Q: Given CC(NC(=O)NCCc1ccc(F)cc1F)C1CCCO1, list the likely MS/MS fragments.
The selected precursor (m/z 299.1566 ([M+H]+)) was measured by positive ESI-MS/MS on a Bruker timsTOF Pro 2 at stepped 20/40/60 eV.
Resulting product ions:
- abundant (above 30% of base peak): 99.0810 / 116.1076
- less abundant (5-30%): 81.0705 / 98.0971 / 101.0391 / 121.0453 / 141.0515 / 158.0779 / 299.1573
- low abundance (below 5%): 79.0550 / 201.0839
CCS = 163.7
